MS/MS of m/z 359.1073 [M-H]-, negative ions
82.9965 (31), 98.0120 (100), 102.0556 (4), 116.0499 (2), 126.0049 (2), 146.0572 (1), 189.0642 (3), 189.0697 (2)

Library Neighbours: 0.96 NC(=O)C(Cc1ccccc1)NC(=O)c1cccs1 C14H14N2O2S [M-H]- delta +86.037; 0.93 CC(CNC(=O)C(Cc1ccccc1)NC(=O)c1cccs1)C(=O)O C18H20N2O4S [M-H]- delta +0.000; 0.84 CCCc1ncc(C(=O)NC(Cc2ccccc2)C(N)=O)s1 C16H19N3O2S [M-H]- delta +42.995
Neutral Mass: 360.1144
Candidate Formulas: C18H20N2O4S (+0.6 ppm), C11H26ClN4O3PS (-1.7 ppm), C19H13FN6O (+3.0 ppm), C23H17FO3 (-4.4 ppm), C13H18F2N6O2S (-9.5 ppm); 105 CHNOPSFCl formulas within 10 ppm
Formula: C18H20N2O4S
Precursor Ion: C18H19N2O4S-
Fragments: 102.0556 C4H8NO2-; 82.9965 C4H3S-
Smiles: CC(CC(=O)O)NC(=O)C(Cc1ccccc1)NC(=O)c1cccs1
Name: 3-{3-phenyl-2-[(thiophen-2-yl)formamido]propanamido}butanoic acid
Instrument: Bruker timsTOF Pro 2
Collision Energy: 60 eV
Ccs: 184.6
